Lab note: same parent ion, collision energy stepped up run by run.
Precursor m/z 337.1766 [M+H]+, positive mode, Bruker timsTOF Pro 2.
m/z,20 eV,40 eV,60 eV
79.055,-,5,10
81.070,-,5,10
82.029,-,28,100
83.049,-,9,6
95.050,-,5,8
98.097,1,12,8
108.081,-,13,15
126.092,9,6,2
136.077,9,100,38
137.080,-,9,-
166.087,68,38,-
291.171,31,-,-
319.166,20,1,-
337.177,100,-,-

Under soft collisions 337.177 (C17H25N2O5+) leads; under hard collisions 82.029 (C4H4NO+) leads.
Q: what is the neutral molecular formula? C17H24N2O5. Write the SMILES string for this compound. C1(C(=O)N2CCC(C(=O)O)C(C)C2)(c2cc(C)no2)CCOCC1.
